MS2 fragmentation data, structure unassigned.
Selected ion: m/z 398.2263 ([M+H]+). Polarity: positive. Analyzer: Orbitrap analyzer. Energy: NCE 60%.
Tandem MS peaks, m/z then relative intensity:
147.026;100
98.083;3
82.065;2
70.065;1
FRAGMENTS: 147.026 C9H7S+
FORMULA: C23H31N3OS
GROUPS: tertiary amine; benzene ring; piperidine; piperazine; thiophene; alkyne
SMILES: CN1CCN(CC#CCOC2CCN(Cc3csc4ccccc34)CC2)CC1
NAME: 1-[4-({1-[(1-benzothiophen-3-yl)methyl]piperidin-4-yl}oxy)but-2-yn-1-yl]-4-methylpiperazine
